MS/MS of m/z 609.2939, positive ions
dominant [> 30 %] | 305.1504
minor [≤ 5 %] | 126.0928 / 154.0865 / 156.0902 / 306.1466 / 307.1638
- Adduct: [2M+H]+
- What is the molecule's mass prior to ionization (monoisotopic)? 304.1423
- Formula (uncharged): C16H20N2O4
- Annotation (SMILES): O=C(CN1CCCCCC1=O)NCc1cccc(C(=O)O)c1
- Instrument: Bruker timsTOF Pro 2
- Which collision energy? 20 eV
- Collision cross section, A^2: 229.0
